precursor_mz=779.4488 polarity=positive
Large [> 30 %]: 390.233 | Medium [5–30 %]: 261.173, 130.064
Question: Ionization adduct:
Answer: [2M+H]+
Question: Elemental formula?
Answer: C23H27N5O
Question: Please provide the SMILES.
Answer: O=C(c1ccc(NCC2CC2)nc1)N1CCN(Cc2cc3ccccc3[nH]2)CC1
Question: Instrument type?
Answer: Bruker timsTOF Pro 2
Question: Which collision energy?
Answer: stepped 20/40/60 eV
Question: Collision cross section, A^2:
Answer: 281.4
